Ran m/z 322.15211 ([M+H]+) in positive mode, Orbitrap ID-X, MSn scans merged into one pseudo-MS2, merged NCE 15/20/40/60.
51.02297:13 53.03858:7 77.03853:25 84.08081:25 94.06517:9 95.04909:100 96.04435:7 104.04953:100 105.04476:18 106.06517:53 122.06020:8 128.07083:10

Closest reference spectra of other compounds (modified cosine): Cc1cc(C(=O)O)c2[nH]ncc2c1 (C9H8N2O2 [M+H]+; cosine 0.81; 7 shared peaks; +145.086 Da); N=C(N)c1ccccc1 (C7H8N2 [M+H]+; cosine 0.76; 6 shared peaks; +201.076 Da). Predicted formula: C14H19N5O4. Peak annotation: 106.06517 C7H8N+; 104.04953 C7H6N+; 95.04909 C6H7O+; 84.08081 C5H10N+; 77.03853 C6H5+. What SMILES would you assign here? [N-]=[N+]=Nc1ccccc1COC(=O)NCCCCC(N)C(=O)O.
